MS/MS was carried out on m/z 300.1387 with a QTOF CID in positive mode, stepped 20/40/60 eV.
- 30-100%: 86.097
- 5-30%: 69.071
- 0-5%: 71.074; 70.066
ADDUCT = [M+H]+
NEUTRAL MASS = 299.1304
FRAGMENTS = 86.097 C5H12N+, 71.074 C4H9N+, 70.066 C4H8N+, 69.071 C5H9+
FORMULA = C13H21N3O3S
RDBE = 5
SMILES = Cc1cc(NC(=O)C(N)C(C)(C)C)cc(S(N)(=O)=O)c1
NAME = (2S)-2-amino-3,3-dimethyl-N-(3-methyl-5-sulfamoylphenyl)butanamide
